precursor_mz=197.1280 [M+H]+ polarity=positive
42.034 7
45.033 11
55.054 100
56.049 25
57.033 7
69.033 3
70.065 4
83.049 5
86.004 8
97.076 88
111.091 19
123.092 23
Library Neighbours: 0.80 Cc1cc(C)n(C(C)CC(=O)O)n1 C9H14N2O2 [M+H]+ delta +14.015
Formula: C10H16N2O2
Fragments: 123.092 C7H11N2+, 97.076 C5H9N2+, 55.054 C4H7+
Smiles: Cc1cc(C)n(C(C)C(C)C(=O)O)n1
Instrument: Orbitrap ID-X
Collision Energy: NCE 60
